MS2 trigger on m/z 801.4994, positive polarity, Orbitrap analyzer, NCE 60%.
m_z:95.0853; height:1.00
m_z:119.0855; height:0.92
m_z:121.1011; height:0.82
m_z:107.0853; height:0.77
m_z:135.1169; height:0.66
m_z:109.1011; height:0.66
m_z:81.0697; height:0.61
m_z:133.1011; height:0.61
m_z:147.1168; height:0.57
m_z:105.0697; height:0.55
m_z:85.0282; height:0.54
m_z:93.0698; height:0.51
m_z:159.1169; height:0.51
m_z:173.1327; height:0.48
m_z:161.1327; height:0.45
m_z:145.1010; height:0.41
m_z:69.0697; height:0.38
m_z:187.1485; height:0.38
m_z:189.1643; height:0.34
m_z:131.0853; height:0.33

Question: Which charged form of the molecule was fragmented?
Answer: [M+H]+
Question: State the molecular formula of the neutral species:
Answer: C42H72O14
Question: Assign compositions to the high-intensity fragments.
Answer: 135.1169 C10H15+, 133.1011 C10H13+, 121.1011 C9H13+, 119.0855 C9H11+, 109.1011 C8H13+, 107.0853 C8H11+, 95.0853 C7H11+, 81.0697 C6H9+
Question: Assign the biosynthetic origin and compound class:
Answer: Terpenoids; Triterpenoids; Cucurbitane triterpenoids
Question: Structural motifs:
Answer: alcohol, glycoside, steroid-type tetracycle
Question: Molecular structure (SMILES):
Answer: CC(CCC(OC1OC(CO)C(O)C(O)C1O)C(C)(C)O)C1CCC2(C)C3CC=C4C(CCC(OC5OC(CO)C(O)C(O)C5O)C4(C)C)C3(C)C(O)CC12C
Question: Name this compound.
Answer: Mogroside IIe
